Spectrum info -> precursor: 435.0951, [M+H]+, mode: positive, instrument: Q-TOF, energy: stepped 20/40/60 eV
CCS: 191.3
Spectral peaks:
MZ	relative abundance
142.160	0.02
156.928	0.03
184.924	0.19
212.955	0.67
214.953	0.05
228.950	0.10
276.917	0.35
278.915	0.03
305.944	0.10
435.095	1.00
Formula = C17H27BrN2O4S
Smiles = CCC(CC)C(CNS(=O)(=O)c1cc2c(cc1Br)OCCO2)N(C)C
Name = 7-bromo-N-[2-(dimethylamino)-3-ethylpentyl]-2,3-dihydro-1,4-benzodioxine-6-sulfonamide
